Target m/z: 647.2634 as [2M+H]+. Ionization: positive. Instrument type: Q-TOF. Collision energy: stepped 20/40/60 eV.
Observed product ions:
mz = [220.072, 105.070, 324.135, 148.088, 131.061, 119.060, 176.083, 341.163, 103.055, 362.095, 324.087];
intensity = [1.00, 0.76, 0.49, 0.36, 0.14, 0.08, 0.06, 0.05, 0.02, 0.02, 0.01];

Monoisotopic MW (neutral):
323.1270
Formula, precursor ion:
C36H35N6O6+
Peak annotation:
324.135 C18H18N3O3+; 220.072 C10H10N3O3+; 176.083 C9H10N3O+; 131.061 C8H7N2+; 119.060 C7H7N2+; 105.070 C8H9+
Formula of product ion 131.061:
C8H7N2+
Predicted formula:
C18H17N3O3
What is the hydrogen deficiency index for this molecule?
12
What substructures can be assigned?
amide, benzene ring
Identify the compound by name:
2-(5-oxo-3-phenyl-4,5-dihydro-1,2,4-oxadiazol-4-yl)-N-(1-phenylethyl)acetamide
Output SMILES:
CC(NC(=O)Cn1c(-c2ccccc2)noc1=O)c1ccccc1
